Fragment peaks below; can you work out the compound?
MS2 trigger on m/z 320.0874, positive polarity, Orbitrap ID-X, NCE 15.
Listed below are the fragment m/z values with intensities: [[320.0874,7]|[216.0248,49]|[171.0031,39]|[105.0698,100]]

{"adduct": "[M+H]+", "formula": "C17H18ClNOS", "smiles": "CC(Sc1ccc(Cl)cc1)C(=O)NC(C)c1ccccc1"}
